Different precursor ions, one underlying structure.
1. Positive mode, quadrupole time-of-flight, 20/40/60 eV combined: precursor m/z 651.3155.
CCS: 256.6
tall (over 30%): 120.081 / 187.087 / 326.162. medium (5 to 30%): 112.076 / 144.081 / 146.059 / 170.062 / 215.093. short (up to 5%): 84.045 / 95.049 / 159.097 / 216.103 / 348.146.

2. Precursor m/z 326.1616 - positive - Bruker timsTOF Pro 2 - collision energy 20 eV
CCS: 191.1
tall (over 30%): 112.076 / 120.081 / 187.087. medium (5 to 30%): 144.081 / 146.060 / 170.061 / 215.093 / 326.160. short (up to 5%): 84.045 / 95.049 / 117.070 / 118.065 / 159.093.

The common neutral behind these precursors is 325.1541 from 651.3155 as [2M+H]+, 325.1543 from 326.1616 as [M+H]+.
formula	C17H19N5O2
fragments	from the [M+H]+ precursor, 215.093 C11H11N4O+, 170.061 C11H8NO+, 144.081 C10H10N+, 120.081 C8H10N+, 112.076 C6H10NO+
smiles	O=C(C=C1CCC1)NC(C)c1ccc(-n2cc(C(N)=O)nn2)cc1
